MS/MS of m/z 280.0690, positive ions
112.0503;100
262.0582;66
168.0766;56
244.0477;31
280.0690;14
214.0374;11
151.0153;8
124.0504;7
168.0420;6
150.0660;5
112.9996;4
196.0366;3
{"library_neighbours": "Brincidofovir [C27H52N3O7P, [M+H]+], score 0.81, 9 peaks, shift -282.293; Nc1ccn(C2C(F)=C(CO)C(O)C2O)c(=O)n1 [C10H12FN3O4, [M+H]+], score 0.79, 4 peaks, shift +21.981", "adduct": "[M+H]+", "formula": "C8H14N3O6P", "smiles": "Nc1ccn(CC(CO)OCP(=O)(O)O)c(=O)n1", "name": "Cidofovir", "instrument": "Orbitrap ID-X", "collision_energy": "NCE 30"}
